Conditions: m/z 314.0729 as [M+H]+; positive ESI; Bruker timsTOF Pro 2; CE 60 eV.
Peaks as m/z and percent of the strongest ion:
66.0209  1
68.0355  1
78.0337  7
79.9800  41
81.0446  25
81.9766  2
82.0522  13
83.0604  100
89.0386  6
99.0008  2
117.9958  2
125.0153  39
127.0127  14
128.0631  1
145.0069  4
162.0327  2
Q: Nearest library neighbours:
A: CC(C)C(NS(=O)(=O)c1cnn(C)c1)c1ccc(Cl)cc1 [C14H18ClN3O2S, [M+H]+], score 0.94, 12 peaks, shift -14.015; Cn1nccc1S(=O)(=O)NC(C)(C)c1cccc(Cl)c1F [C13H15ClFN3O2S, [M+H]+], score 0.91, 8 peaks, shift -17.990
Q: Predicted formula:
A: C13H16ClN3O2S
Q: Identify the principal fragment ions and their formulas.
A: 125.0153 C7H6Cl+, 83.0604 C4H7N2+, 82.0522 C4H6N2+, 81.0446 C4H5N2+, 79.9800 H2NO2S+
Q: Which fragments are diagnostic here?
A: 125.0153 = chlorobenzyl
Q: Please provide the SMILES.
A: CCC(NS(=O)(=O)c1cnn(C)c1)c1cccc(Cl)c1
